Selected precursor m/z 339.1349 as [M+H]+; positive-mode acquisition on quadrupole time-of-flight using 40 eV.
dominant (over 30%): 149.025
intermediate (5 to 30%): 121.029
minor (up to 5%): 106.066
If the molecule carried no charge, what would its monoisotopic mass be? 338.1267. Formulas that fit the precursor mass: C12H15F5N6 (-0.6 ppm), C19H18N2O4 (+2.9 ppm), C11H23ClN6O2S (-4.6 ppm), C15H24ClFO5 (-5.9 ppm); 70 CHNOPSFCl formulas within 10 ppm. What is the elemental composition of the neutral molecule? C19H18N2O4. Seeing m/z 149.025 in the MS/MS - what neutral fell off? C11H14N2O. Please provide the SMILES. CN(C(=O)c1cccc(C(=O)O)c1)C1CCN(c2ccccc2)C1=O. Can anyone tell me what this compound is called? 3-[methyl(2-oxo-1-phenylpyrrolidin-3-yl)carbamoyl]benzoic acid.
